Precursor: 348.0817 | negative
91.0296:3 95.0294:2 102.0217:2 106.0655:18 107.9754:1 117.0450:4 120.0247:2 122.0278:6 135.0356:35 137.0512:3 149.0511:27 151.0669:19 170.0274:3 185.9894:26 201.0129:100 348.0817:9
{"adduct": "[M-H]-", "neutral_mass": "349.0896", "formula": "C16H16FN3O3S", "rdbe": "10", "smiles": "O=S1(=O)N(C)c2ccc(F)cc2N1CC(=O)Nc1ccccc1C", "instrument": "Orbitrap ID-X", "collision_energy": "stepped or merged NCE 20/30/60"}
